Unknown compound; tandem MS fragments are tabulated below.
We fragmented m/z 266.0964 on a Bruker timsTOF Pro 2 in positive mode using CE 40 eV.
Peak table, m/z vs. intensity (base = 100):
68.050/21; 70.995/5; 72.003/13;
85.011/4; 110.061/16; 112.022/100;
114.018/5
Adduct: [M+H]+
Formula: C12H15N3O2S
Smiles: Cc1csc(CNC(=O)Cc2c(C)noc2C)n1
Name: 2-(3,5-dimethyl-1,2-oxazol-4-yl)-N-[(4-methyl-1,3-thiazol-2-yl)methyl]acetamide
